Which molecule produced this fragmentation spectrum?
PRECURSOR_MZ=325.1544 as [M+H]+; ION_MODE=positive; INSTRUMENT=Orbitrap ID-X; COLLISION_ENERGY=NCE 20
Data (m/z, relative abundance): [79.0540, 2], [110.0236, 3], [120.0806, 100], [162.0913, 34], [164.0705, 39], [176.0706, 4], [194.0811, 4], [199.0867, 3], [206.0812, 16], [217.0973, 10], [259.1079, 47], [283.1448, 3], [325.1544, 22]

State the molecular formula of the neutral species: C19H20N2O3
Which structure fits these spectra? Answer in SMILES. CC(=O)N(CN1C(=O)C2C3C=CC(C3)C2C1=O)c1ccc(C)cc1
